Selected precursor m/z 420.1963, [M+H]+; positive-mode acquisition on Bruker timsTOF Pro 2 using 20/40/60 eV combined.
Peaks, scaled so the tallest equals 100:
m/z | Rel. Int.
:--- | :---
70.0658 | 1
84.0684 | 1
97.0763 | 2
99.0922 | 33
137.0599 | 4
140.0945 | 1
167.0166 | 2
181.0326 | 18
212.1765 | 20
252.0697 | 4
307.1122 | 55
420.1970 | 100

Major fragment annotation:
307.1122 C15H19N2O3S+; 212.1765 C11H22N3O+; 181.0326 C9H9O2S+; 137.0599 C8H9O2+; 99.0922 C5H11N2+
Give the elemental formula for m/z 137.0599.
C8H9O2+
Going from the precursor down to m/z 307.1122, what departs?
C6H11NO
Candidate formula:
C21H29N3O4S
How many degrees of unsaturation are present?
9
What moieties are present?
amide; tertiary amine; thioether; benzene ring; piperidine; piperazine
Candidate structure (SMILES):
O=C(CSc1ccc2c(c1)OCCO2)N1CCN(CC(=O)N2CCCCC2)CC1
